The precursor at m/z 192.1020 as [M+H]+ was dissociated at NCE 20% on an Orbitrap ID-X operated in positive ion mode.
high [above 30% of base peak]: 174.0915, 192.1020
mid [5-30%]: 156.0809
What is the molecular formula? C11H13NO2
Annotate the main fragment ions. 174.0915 C11H12NO+; 156.0809 C11H10N+
Can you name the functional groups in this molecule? carboxylic acid, aniline nitrogen, benzene ring, pyrrolidine
What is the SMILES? C1CCCN1c1ccccc1C(=O)O
